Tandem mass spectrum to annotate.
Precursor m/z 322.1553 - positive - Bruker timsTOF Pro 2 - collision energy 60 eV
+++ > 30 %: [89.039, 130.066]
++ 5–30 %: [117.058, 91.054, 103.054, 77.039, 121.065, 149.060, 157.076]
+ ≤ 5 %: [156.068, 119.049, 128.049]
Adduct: [M+H]+
Neutral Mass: 321.1477
Precursor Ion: C19H20N3O2+
Fragments: 149.060 C9H9O2+; 130.066 C9H8N+; 121.065 C8H9O+; 117.058 C8H7N+; 103.054 C8H7+; 91.054 C7H7+; 89.039 C7H5+; 77.039 C6H5+
Diagnostic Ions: 91.054 = benzyl/tropylium; 77.039 = phenyl
Formula: C19H19N3O2
Rdbe: 12
Groups: amide, methoxy, benzene ring, pyrazole
Smiles: COCc1cccc(C(=O)NCc2ccccc2-n2cccn2)c1
